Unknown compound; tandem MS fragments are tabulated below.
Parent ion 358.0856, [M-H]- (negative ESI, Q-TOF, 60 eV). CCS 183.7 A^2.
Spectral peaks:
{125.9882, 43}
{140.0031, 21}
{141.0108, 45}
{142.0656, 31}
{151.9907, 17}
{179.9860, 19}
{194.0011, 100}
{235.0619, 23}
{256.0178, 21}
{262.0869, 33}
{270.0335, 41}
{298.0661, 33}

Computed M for [M-H]-: 358.0856 + 1.0073 = 359.0929
104 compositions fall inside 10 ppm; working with C19H18ClNO4 (+1.2 ppm; RDBE 11).
Key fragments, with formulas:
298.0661 C17H13ClNO2-, loss of C2H4O2
270.0335 C15H9ClNO2-, loss of C4H8O2
262.0869 C17H12NO2-, loss of C2H5ClO2
194.0011 C9H5ClNO2-, loss of C10H12O2
142.0656 C10H8N-, loss of C9H9ClO4
141.0108 C7H6ClO-, loss of C12H11NO3
125.9882 C6H3ClO-, loss of C13H14NO3
Interpreted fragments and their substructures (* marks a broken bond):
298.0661 *Oc1cc(C(=O)N2C(*)CCC2c2ccccc2)ccc1Cl
270.0335 *C(c1ccccc1)N(*)C(=O)c1ccc(Cl)c(OC)c1
142.0656 *C1CCC(c2ccccc2)N1*
141.0108 *c1ccc(Cl)c(OC)c1
Thus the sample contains (5S)-1-(4-chloro-3-methoxybenzoyl)-5-phenylpyrrolidine-2-carboxylic acid (C19H18ClNO4), drawn as C(=O)(c1ccc(Cl)c(OC)c1)N1C(C(=O)O)CCC1c1ccccc1.
